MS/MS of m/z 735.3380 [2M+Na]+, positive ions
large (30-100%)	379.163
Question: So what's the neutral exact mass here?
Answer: 356.1736
Question: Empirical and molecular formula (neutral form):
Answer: C20H24N2O4
Question: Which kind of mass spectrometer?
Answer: Bruker timsTOF Pro 2
Question: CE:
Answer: 60 eV
Question: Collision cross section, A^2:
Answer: 268.6
